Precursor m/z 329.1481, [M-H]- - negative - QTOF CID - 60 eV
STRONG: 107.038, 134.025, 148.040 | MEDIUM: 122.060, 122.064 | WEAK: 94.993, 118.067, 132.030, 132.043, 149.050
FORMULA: C16H21F3N2O2
SMILES: COc1cccc(NC(=O)CN2CCC(C(F)(F)F)C2(C)C)c1
